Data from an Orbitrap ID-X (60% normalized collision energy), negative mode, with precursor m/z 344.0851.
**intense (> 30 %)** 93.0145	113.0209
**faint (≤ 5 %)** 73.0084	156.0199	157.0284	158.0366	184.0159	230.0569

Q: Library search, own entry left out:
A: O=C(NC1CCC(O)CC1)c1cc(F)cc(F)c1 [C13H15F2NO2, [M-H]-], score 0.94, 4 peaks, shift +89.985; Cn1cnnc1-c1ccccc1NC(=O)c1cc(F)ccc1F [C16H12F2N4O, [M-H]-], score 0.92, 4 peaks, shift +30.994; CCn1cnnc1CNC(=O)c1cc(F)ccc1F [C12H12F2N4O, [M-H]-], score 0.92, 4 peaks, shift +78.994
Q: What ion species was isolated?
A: [M-H]-
Q: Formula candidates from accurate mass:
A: C17H13F2N3O3 (-0.4 ppm), C13H12FN9S (+1.0 ppm), C14H17ClF5NO (+1.4 ppm), C10H13F2N9OS (-2.3 ppm); 45 CHNOPSFCl formulas within 5 ppm
Q: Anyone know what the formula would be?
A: C17H13F2N3O3
Q: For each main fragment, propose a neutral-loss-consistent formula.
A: 230.0569 C11H8N3O3-, 113.0209 C6H3F2-, 93.0145 C6H2F-
Q: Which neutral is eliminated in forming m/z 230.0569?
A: C6H4F2
Q: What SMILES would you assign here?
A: CCOC(=O)c1cnn2ccc(NC(=O)c3c(F)cccc3F)cc12
